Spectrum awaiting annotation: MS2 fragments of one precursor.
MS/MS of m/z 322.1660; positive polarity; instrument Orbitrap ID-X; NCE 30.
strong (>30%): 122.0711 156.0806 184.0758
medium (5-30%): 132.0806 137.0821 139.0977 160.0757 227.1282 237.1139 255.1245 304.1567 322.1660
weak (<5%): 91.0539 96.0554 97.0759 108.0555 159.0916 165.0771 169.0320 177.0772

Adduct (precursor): [M+H]+
Exact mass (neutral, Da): 321.1590
Key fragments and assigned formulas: 227.1282 C13H15N4+; 184.0758 C12H10NO+; 156.0806 C11H10N+; 137.0821 C6H9N4+; 122.0711 C6H8N3+
Peak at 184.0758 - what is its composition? C12H10NO+
What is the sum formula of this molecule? C18H19N5O
Determine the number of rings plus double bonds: 12
Which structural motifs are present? amide; aniline nitrogen; benzene ring; pyrimidine
Structure, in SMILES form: O=C(NCCNc1ncccn1)C(c1ccccc1)n1cccc1
